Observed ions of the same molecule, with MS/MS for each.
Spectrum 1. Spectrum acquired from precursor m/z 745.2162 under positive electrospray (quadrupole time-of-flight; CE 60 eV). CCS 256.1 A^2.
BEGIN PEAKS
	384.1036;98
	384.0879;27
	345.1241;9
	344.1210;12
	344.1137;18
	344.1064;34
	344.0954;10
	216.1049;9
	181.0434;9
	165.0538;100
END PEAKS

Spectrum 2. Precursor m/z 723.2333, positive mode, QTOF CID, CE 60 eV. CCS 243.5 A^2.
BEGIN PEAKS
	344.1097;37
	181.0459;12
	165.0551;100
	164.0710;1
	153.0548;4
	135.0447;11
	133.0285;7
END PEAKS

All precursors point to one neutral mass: 361.1135 from 745.2162 as [2M+Na]+, 361.1130 from 723.2333 as [2M+H]+.
- Deduce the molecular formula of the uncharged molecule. C19H17F2NO4
- Peak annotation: from the [2M+Na]+ precursor, 344.1064 C17H17F2NNaO3+; 165.0538 C9H9O3+
- Connectivity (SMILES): c1(CNC(=O)C2CC2c2ccc(F)c(F)c2)ccc(OC)c(C(=O)O)c1
